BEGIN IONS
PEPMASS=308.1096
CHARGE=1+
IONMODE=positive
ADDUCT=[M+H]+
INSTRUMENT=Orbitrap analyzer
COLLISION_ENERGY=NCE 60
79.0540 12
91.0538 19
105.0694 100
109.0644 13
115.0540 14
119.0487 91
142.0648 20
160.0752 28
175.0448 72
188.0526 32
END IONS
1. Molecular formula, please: C19H17NOS
2. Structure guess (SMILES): Cc1ccc(C(=O)CSc2cc(C)c3ccccc3n2)cc1
